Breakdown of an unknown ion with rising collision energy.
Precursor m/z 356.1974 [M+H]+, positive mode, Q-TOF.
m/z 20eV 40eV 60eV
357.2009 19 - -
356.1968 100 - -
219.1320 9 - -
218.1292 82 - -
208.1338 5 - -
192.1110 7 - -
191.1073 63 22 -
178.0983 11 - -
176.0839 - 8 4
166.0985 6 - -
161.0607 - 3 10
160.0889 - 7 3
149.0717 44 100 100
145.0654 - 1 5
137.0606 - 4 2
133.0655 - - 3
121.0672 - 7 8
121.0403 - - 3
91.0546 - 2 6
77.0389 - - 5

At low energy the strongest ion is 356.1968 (C20H26N3O3+), but at high energy 149.0717 (C8H9N2O+) outgrows it.
fragments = 218.1292 C12H16N3O+, 191.1073 C12H15O2+, 178.0983 C9H12N3O+, 149.0717 C8H9N2O+
formula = C20H25N3O3
smiles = COc1ccc(OC)c(C2CCCN2C(=O)c2[nH]nc3c2CCCC3)c1
